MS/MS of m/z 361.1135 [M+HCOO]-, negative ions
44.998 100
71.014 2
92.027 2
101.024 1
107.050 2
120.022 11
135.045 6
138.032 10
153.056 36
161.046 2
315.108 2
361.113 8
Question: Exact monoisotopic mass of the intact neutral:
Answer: 316.1158
Question: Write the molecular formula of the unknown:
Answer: C14H20O8
Question: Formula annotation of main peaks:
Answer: 153.056 C8H9O3-; 138.032 C7H6O3-; 135.045 C8H7O2-; 120.022 C7H4O2-; 44.998 CHO2-
Question: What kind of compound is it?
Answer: Organooxygen compounds / Carbohydrates and carbohydrate conjugates
Question: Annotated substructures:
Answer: alcohol; methoxy; glycoside; benzene ring
Question: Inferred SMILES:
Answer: COc1cc(CO)ccc1OC1OC(CO)C(O)C(O)C1O
Question: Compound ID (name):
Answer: vanilloloside
Question: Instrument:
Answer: Orbitrap ID-X, MSn scans merged into one pseudo-MS2
Question: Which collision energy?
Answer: NCE 15/20/40/60 merged
